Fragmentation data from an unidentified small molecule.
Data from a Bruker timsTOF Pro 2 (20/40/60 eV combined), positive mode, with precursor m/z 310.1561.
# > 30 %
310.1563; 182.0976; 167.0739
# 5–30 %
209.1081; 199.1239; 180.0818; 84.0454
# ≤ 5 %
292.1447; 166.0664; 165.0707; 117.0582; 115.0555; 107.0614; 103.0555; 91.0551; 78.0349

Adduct [M+H]+ -> M = 310.1561 - 1.0073 = 309.1488 Da
Even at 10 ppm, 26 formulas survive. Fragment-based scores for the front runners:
C18H19N3O2 +3.5 ppm, 100%
C10H23N5O4S +5.7 ppm, 95%
C13H17F2N7 -8.2 ppm, 88%
C11H16FN9O +8.5 ppm, 100%
C23H19N -9.5 ppm, 86%
Tie-break: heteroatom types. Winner C18H19N3O2 (+3.5 ppm, RDBE 11); runner-up C11H16FN9O needs more element kinds.
Given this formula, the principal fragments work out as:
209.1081 C14H13N2+, loss of C4H7NO2
199.1239 C13H15N2+, loss of C5H5NO2
182.0976 C13H12N+, loss of C5H8N2O2
180.0818 C13H10N+, loss of C5H10N2O2
167.0739 C12H9N+, loss of C6H11N2O2
84.0454 C4H6NO+, loss of C14H14N2O
The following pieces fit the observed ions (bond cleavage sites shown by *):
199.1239 *NC(Cc1ccccc1)c1ccccn1
182.0976 *C(Cc1ccccc1)c1ccccn1
180.0818 *C(Cc1ccccc1)c1ccccn1
84.0454 *C1CCC(=O)N1
Identified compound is (2R)-5-oxo-N-[2-phenyl-1-(pyridin-2-yl)ethyl]pyrrolidine-2-carboxamide; C18H19N3O2; O=C1CCC(C(=O)NC(Cc2ccccc2)c2ccccn2)N1
